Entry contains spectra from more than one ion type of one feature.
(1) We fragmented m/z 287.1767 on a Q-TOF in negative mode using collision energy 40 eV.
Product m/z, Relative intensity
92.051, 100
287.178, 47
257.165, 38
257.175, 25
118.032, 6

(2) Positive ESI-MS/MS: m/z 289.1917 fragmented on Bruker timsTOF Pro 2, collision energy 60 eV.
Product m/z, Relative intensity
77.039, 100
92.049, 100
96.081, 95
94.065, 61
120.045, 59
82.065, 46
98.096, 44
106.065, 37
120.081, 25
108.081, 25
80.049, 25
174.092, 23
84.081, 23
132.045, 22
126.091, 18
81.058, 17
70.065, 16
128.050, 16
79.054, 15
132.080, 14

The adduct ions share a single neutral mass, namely 288.1840 from 287.1767 as [M-H]-, 288.1844 from 289.1917 as [M+H]+.
formula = C17H24N2O2
fragments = from the [M+H]+ precursor, 120.045 C7H6NO+, 96.081 C6H10N+, 94.065 C6H8N+, 92.049 C6H6N+, 77.039 C6H5+
smiles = CC1(CN2CCC(C(=O)Nc3ccccc3)CC2)COC1
